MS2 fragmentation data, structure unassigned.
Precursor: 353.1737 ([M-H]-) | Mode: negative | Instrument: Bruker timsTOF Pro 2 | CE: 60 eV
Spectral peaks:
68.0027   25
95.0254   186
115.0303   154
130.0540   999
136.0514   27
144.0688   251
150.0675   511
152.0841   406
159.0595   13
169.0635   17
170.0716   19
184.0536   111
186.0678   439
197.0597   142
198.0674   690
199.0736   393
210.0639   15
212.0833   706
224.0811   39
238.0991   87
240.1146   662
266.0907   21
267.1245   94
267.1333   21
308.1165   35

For [M-H]- the neutral molecule weighs 353.1737 + 1.0073 = 354.1810.
Candidates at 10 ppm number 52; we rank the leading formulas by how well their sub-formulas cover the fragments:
C18H22N6O2 +1.6 ppm, 98%
C13H23ClN10 +4.0 ppm, 89%
C11H27FN8S2 +7.2 ppm, 70%
C10H24ClFN10O +0.7 ppm, 69%
C20H25F3O2 +0.9 ppm, 69%
Chosen: C18H22N6O2. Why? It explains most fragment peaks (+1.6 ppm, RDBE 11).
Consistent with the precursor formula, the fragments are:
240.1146 C14H14N3O-, loss of C4H7N3O
212.0833 C12H10N3O-, loss of C6H11N3O
198.0674 C11H8N3O-, loss of C7H13N3O
186.0678 C10H8N3O-, loss of C8H13N3O
152.0841 C7H10N3O-, loss of C11H11N3O
150.0675 C7H8N3O-, loss of C11H13N3O
130.0540 C8H6N2-, loss of C10H15N4O2
115.0303 C7H3N2-, loss of C11H18N4O2
95.0254 C4H3N2O-, loss of C14H18N4O
Assigned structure c12ccc(C(=O)N3CCC(c4nc(N(C)C)no4)CC3)cc1nc(C)[nH]2; molecular formula C18H22N6O2.
